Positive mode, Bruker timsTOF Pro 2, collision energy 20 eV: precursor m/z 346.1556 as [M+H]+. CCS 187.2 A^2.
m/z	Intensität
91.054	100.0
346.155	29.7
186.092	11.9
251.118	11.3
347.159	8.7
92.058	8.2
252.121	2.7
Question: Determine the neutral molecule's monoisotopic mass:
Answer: 345.1477
Question: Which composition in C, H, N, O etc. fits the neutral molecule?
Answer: C21H19N3O2
Question: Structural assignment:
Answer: c1cc(N(Cc2ccccc2)C(=O)c2cccc(C(=O)NC)c2)ccn1
